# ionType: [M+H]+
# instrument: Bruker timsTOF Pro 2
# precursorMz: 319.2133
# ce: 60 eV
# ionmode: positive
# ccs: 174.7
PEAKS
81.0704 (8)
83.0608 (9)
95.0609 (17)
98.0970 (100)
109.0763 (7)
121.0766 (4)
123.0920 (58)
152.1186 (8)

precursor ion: C17H27N4O2+
formula: C17H26N4O2
groups: amide; pyrrolidine; imidazole
smiles: CC(=O)NC1(C(=O)N2CCC(c3nccn3C)C2)CCCCC1
name: N-{1-[3-(1-methyl-1H-imidazol-2-yl)pyrrolidine-1-carbonyl]cyclohexyl}acetamide
